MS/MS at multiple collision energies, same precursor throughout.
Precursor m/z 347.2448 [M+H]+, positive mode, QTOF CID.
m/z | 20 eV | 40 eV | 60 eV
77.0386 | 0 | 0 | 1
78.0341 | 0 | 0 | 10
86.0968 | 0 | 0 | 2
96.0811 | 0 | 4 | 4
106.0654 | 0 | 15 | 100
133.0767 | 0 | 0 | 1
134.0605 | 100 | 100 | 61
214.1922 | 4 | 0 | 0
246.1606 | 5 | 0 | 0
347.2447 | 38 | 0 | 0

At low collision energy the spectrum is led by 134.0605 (C8H8NO+); at high energy, 106.0654 (C7H8N+) takes over.
{"fragments": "134.0605 C8H8NO+, 106.0654 C7H8N+, 78.0341 C5H4N+", "formula": "C19H30N4O2", "smiles": "CCN(CC)C(=O)CN1CCC(NC(=O)CCc2ccccn2)CC1"}
